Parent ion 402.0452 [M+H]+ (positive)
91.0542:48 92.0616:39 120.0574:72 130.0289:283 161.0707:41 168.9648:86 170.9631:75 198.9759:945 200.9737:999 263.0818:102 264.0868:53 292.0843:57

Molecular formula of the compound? C18H16BrN3O3. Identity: 3-[(2-bromo-5-methoxyphenyl)methyl]-N-methyl-4-oxo-3,4-dihydrophthalazine-1-carboxamide. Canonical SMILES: CNC(=O)c1nn(Cc2cc(OC)ccc2Br)c(=O)c2ccccc12. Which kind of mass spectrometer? Bruker timsTOF Pro 2. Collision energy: 40 eV. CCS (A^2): 181.2.
